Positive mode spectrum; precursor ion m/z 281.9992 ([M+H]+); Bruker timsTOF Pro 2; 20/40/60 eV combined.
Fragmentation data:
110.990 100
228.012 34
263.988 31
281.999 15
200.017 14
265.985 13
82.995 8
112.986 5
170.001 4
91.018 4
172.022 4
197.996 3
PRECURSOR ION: C12H9ClNO3S+
FORMULA: C12H8ClNO3S
RDBE: 9
SMILES: O=C(O)c1ccc(Cl)c(NC(=O)c2cccs2)c1
NAME: 4-chloro-3-(thiophene-2-amido)benzoic acid
